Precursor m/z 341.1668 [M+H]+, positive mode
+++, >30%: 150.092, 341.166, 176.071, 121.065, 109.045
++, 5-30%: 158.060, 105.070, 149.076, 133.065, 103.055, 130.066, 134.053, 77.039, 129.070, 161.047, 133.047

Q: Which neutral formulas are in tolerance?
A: C20H21FN2O2 (+2.4 ppm), C18H26FO3P (-2.5 ppm), C23H20N2O (+5.8 ppm), C16H27ClF2O3 (-6.3 ppm), C18H29O2PS (-9.0 ppm); 46 CHNOPSFCl formulas within 10 ppm
Q: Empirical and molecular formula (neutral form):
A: C20H21FN2O2
Q: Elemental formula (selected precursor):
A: C20H22FN2O2+
Q: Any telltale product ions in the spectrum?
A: 109.045 = fluorobenzyl; 77.039 = phenyl
Q: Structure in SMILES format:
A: O=C(NC1CC(c2ccccc2F)C1)N1CCc2ccc(O)cc2C1
Q: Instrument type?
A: Bruker timsTOF Pro 2
Q: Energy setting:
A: stepped 20/40/60 eV
Q: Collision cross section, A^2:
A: 190.5
